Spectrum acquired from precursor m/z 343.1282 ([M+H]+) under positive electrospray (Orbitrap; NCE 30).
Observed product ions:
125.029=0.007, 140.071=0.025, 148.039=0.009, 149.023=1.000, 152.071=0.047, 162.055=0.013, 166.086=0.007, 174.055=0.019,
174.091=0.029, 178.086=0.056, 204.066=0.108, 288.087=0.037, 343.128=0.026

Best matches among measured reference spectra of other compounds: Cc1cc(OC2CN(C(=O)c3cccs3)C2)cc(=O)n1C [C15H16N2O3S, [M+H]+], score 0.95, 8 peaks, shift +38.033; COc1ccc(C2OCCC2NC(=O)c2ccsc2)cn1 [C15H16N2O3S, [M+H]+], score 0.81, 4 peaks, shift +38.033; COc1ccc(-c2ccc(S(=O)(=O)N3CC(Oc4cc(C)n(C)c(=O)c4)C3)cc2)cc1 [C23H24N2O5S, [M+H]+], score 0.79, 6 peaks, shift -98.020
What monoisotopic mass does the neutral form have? 342.1216
Candidate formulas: C16H20F2N2O2S (-1.3 ppm), C18H18N2O5 (-1.9 ppm), C12H27N2O3PS2 (+2.5 ppm), C9H20F2N8S2 (-3.3 ppm); 36 CHNOPSFCl formulas within 5 ppm
What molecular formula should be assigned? C18H18N2O5
Which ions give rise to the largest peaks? 204.066 C11H10NO3+; 178.086 C10H12NO2+; 152.071 C8H10NO2+; 149.023 C8H5O3+
Which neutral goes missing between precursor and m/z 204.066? C7H9NO2
Compound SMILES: Cc1cc(OC2CN(C(=O)c3ccc4c(c3)OCO4)C2)cc(=O)n1C
